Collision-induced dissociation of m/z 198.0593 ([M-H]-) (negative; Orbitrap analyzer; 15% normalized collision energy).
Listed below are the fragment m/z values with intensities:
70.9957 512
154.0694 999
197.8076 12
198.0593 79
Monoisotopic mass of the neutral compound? 199.0667
Predicted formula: C9H13NO2S
Give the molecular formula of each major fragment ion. 154.0694 C8H12NS-
Neutral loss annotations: CO2 (carbon dioxide) to 154.0694
Q: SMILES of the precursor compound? Cc1nc(CC(C)C)sc1C(=O)O
